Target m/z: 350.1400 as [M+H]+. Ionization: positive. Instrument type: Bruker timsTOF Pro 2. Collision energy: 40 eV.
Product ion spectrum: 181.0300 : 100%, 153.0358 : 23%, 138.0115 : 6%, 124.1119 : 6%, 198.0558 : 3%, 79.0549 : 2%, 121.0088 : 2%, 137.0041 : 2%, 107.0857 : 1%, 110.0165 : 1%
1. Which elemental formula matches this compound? C18H20FNO5
2. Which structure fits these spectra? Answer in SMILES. COC(=O)c1cc(F)cc(C(=O)N2C(C(=O)O)CC3CCCCC32)c1
